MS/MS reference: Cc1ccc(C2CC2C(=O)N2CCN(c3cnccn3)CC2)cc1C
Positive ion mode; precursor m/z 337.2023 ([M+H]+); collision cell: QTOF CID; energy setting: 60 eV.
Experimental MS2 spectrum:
105.071, 17 C8H9+ / 115.055, 26 C9H7+ / 128.063, 15 C10H8+ / 129.071, 35 C10H9+ / 130.079, 36 C10H10+ / 155.086, 12 C12H11+ / 157.066, 42 C11H9O+ / 158.073, 100
